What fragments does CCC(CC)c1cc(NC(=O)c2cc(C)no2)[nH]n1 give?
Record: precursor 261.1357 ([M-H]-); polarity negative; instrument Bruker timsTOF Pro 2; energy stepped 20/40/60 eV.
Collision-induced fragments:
- HIGH [above 30% of base peak]: 134.0363; 178.0986
- MID [5-30%]: 149.0595; 261.1365
- LOW [below 5%]: 176.1191
CCS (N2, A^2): 168.7
